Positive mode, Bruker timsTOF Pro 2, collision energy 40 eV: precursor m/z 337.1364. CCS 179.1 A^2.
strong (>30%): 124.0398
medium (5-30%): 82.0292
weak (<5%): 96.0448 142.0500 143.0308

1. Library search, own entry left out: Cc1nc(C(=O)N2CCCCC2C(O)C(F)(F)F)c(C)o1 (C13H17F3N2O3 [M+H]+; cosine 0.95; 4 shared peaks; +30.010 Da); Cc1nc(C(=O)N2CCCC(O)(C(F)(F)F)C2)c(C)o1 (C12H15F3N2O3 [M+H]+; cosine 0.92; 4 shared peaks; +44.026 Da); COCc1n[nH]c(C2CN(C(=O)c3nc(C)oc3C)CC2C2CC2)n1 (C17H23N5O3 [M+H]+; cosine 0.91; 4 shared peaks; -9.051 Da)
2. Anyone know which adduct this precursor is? [M+H]+
3. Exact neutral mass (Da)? 336.1285
4. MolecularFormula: C17H18F2N2O3
5. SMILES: Cc1nc(C(=O)NC2CCCC2Oc2cc(F)cc(F)c2)c(C)o1
